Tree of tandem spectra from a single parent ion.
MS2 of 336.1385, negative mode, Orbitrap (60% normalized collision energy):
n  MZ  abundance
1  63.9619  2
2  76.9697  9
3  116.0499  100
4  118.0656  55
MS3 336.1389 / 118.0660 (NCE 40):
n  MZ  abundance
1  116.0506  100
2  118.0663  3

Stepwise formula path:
C16H22N3O3S-, minus C8H14N2O3S gives C8H8N-
adduct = [M-H]-
formula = C16H23N3O3S
smiles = CS(=O)(=O)NCC1CCCCN1C(=O)N1CCc2ccccc21
